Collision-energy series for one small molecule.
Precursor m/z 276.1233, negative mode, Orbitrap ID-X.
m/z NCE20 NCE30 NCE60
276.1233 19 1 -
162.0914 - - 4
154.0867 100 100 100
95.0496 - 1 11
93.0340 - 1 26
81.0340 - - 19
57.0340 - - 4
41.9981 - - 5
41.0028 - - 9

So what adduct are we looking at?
[M-H]-
List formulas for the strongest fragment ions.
154.0867 C8H12NO2-; 95.0496 C6H7O-; 93.0340 C6H5O-; 81.0340 C5H5O-
Give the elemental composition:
C15H19NO4
Give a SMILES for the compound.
Cc1ccc(CC(=O)N2CCC3(CC2)CC3C(=O)O)o1
